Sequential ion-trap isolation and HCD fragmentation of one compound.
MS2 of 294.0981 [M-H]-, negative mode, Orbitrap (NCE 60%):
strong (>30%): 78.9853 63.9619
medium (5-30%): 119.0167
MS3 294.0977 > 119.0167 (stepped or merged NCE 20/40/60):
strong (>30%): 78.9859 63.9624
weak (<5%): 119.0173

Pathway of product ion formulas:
C12H18F2NO3S- -(C8H11F2NO)-> C4H7O2S-
Formula: C12H19F2NO3S
Smiles: CS(=O)(=O)C1(CNC(=O)C2CCCC(F)(F)C2)CC1
